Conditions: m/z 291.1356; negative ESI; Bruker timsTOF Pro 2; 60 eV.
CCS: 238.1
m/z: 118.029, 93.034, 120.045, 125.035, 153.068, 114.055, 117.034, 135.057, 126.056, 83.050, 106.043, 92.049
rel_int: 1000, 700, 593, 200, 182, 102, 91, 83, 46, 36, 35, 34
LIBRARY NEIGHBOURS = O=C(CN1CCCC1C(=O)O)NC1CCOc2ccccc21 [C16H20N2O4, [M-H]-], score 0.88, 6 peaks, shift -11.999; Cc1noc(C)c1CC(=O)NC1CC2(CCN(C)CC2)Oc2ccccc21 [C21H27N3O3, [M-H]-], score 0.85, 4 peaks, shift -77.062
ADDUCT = [M-H]-
CANDIDATE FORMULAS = C15H20N2O4 (+1.9 ppm), C13H22F2N2OS (+2.7 ppm), C9H21N6O3P (+5.5 ppm), C15H20F4O (-7.4 ppm), C15H23ClF2O (+8.0 ppm); 23 CHNOPSFCl formulas within 10 ppm
FORMULA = C15H20N2O4
PRECURSOR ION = C15H19N2O4-
GROUPS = carboxylic acid; amide; methoxy; tertiary amine; benzene ring; pyrrolidine
SMILES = C1CCN(CC(=O)NCc2ccccc2OC)C1C(=O)O
